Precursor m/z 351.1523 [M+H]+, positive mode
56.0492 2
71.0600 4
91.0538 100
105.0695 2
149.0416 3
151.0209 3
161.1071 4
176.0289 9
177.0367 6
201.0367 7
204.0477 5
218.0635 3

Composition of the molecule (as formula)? C21H22N2OS
Major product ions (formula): 204.0477 C11H10NOS+; 201.0367 C12H9OS+; 177.0367 C10H9OS+; 176.0289 C10H8OS+; 91.0538 C7H7+
What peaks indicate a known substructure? 91.0538 = benzyl/tropylium
Write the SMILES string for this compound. Cc1ccc2scc(N3CCN(Cc4ccccc4)CC3)c(=O)c2c1
Which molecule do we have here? 3-(4-benzylpiperazin-1-yl)-6-methyl-4H-thiochromen-4-one
Instrument: Orbitrap ID-X
Collision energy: 60% (normalized)
